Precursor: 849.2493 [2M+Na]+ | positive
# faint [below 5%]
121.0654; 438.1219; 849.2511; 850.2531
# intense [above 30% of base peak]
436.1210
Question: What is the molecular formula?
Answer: C22H23NO5S
Question: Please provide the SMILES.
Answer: COc1ccc(CN(C(=O)c2oc3ccccc3c2C)C2CCS(=O)(=O)C2)cc1
Question: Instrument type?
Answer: Bruker timsTOF Pro 2
Question: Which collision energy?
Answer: 20/40/60 eV combined
Question: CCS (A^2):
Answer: 281.8
